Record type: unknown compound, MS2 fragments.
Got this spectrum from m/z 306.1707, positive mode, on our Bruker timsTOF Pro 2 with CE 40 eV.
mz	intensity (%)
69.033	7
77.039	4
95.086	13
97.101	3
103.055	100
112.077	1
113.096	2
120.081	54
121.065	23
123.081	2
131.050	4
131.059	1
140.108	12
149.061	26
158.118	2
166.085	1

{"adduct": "[M+H]+", "formula": "C17H23NO4", "groups": "carboxylic acid, amide, benzene ring", "smiles": "CC(C)C1OCCC1C(=O)NC(C)(C(=O)O)c1ccccc1"}
